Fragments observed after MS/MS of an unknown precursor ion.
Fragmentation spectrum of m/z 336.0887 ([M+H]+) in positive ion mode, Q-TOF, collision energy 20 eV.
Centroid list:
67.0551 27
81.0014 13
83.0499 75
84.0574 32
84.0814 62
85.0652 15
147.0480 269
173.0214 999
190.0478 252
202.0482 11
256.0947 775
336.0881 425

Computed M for [M+H]+: 336.0887 - 1.0073 = 335.0814
10 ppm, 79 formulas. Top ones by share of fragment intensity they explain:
C12H10F5N5O +2.6 ppm, 100%
C16H14FNO6 +2.7 ppm, 100%
C14H16F3NO3S +3.4 ppm, 100%
In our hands C14H16F3NO3S and C12H10F5N5O covered the product ions equally; we went with C14H16F3NO3S (+3.4 ppm, RDBE 6).
Assigned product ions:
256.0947 C13H13F3NO+, loss of CH4O2S
190.0478 C8H7F3NO+, loss of C6H10O2S
173.0214 C8H4F3O+, loss of C6H13NO2S
147.0480 C6H11O2S+, loss of C8H6F3NO
83.0499 C5H7O+, loss of C9H10F3NO2S
Which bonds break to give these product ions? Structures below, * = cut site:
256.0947 *CC1(CNC(=O)c2ccc(C(F)(F)F)cc2)CC1
190.0478 *NC(=O)c1ccc(C(F)(F)F)cc1
173.0214 *C(=O)c1ccc(C(F)(F)F)cc1
147.0480 *CC1(CS(C)(=O)=O)CC1
Thus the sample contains N-{[1-(methanesulfonylmethyl)cyclopropyl]methyl}-4-(trifluoromethyl)benzamide (C14H16F3NO3S), drawn as CS(=O)(=O)CC1(CNC(=O)c2ccc(C(F)(F)F)cc2)CC1.
